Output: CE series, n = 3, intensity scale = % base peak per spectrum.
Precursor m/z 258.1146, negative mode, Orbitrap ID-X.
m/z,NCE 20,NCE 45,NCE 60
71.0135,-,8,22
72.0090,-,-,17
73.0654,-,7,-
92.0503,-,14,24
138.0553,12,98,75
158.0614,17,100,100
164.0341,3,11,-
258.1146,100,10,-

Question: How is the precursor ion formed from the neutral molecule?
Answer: [M-H]-
Question: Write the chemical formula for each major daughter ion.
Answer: 164.0341 C8H6NO3-; 138.0553 C7H8NO2-; 92.0503 C6H6N-; 72.0090 C2H2NO2-; 71.0135 C3H3O2-
Question: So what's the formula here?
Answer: C12H18FNO4
Question: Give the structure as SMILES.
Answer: CC(C)(C)OC(=O)N1C2CC(F)C(C2)C1C(=O)O
